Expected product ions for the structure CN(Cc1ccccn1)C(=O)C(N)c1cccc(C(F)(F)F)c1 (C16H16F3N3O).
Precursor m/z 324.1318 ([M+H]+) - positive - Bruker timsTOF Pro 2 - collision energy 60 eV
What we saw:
<peaks>
<65.039, 4>
<80.050, 49> = C5H6N+
<92.050, 100> = C6H6N+
<94.065, 11> = C6H8N+
<109.045, 7> = C7H6F+
<121.076, 5> = C7H9N2+
<123.092, 16> = C7H11N2+
<127.036, 49> = C7H5F2+
<154.047, 2>
<159.042, 20> = C8H6F3+
<174.053, 47> = C8H7F3N+
</peaks>
